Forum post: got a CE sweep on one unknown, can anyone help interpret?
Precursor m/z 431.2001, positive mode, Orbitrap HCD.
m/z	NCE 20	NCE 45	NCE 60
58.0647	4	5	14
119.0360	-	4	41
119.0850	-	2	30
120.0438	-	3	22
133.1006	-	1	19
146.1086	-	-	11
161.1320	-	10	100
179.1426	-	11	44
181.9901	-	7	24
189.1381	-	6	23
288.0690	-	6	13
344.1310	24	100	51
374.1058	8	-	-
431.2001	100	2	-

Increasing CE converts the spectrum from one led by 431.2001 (C23H31N2O4S+) to one led by 161.1320 (C12H17+).
adduct	[M+H]+
fragments	344.1310 C19H22NO3S+, 288.0690 C15H14NO3S+, 181.9901 C7H4NO3S+, 161.1320 C12H17+, 146.1086 C11H14+, 120.0438 C7H6NO+, 119.0360 C7H5NO+, 58.0647 C3H8N+
formula	C23H30N2O4S
smiles	Cc1cc(C(C)(C)C)cc(S(=O)(=O)Nc2ccc(C(=O)N3CCOCC3)cc2)c1C
